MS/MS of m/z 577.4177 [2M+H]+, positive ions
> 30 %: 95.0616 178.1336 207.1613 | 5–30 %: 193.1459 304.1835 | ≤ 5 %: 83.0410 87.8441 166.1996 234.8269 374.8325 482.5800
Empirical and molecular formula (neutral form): C15H24N6. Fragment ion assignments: 207.1613 C11H19N4+; 193.1459 C10H17N4+; 178.1336 C10H16N3+; 95.0616 C5H7N2+. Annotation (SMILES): CC(C)c1nc(C2CCCCN2Cc2cncn2C)n[nH]1. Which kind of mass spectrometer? Bruker timsTOF Pro 2. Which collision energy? 60 eV. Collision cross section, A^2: 237.1.
